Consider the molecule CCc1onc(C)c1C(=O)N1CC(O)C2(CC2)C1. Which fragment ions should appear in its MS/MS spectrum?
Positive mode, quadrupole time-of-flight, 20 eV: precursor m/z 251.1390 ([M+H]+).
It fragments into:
strong (>30%): 138.056
medium (5-30%): 251.141 233.130 82.030
weak (<5%): 96.082
